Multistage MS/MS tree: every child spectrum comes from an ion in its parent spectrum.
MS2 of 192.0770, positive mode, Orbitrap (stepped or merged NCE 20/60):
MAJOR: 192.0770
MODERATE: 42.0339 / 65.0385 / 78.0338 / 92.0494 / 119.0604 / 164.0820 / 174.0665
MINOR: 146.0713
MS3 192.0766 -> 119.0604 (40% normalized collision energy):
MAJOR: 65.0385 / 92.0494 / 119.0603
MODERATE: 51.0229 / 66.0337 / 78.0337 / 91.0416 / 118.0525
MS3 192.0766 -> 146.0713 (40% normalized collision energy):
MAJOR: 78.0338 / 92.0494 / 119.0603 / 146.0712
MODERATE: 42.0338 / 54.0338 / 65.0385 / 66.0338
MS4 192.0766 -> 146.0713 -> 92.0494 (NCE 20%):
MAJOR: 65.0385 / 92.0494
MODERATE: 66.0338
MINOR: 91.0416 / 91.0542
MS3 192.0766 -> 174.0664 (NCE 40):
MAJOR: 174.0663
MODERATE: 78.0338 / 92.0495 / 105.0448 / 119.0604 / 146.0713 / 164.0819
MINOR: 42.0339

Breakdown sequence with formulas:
C9H10N3O2+ -(CH2O2)-> C8H8N3+ -(C2H2N2)-> C6H6N+
C9H10N3O2+ -(H2O)-> C9H8N3O+
1. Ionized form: [M+H]+
2. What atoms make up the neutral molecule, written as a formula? C9H9N3O2
3. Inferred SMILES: c1c(C)nc2c(C(=O)O)cnn2c1C
4. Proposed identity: 5,7-dimethylpyrazolo[1,5-a]pyrimidine-3-carboxylic acid
